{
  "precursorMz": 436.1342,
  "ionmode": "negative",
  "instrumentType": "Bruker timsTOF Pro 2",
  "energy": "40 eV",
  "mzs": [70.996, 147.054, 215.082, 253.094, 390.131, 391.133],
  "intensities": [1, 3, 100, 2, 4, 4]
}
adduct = [M+HCOO]-
formula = C22H21N3O2S
fragments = 391.133 C22H21N3O2S-; 390.131 C22H20N3O2S-; 215.082 C12H11N2O2-
smiles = O=C(Cc1csc(-c2ccccc2)n1)NCc1cccc(NC(=O)C2CC2)c1
